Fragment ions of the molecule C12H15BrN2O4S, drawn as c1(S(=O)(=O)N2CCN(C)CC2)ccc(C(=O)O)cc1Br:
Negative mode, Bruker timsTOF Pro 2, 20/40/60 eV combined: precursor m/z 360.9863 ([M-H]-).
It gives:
• (78.918,38) <Br->
• (154.950,36) <C6H4Br->
• (170.945,4) <C6H4BrO->
• (218.912,100) <C6H4BrO2S->
• (316.996,9) <C11H14BrN2O2S->
• (360.986,24) <C12H14BrN2O4S->
Collision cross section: 185.4
